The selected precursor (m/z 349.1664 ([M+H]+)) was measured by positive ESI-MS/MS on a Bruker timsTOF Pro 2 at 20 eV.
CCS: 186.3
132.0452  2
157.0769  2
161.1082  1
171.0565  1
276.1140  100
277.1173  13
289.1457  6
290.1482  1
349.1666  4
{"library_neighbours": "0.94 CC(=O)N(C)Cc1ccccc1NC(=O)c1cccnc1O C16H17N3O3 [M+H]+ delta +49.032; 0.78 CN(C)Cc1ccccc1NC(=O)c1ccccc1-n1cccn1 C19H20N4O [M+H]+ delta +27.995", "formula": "C20H20N4O2", "fragments": "289.1457 C18H17N4+, 276.1140 C17H14N3O+", "name": "N-{2-[(N-methylacetamido)methyl]phenyl}-1-phenyl-1H-pyrazole-3-carboxamide", "smiles": "c1ccccc1-n1ccc(C(=O)Nc2ccccc2CN(C)C(C)=O)n1"}
